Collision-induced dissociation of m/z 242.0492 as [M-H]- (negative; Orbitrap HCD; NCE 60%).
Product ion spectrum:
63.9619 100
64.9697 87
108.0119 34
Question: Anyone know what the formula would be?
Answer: C10H13NO4S
Question: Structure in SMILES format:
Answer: Cc1ccc(S(=O)(=O)N(C)C)cc1C(=O)O
